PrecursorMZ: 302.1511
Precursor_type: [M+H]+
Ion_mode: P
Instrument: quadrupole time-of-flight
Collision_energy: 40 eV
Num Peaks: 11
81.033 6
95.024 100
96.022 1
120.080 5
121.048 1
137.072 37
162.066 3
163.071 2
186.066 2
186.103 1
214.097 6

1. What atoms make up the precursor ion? C16H20N3O3+
2. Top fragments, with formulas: 214.097 C12H12N3O+; 137.072 C7H9N2O+; 95.024 C4H3N2O+
3. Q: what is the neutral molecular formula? C16H19N3O3
4. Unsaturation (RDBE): 9
5. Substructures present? carboxylic acid, amide, benzene ring, pyrazole
6. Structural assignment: CC(C(=O)O)c1cccc(NC(=O)c2ccn(C(C)C)n2)c1
7. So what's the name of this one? 2-{3-[1-(propan-2-yl)-1H-pyrazole-3-amido]phenyl}propanoic acid
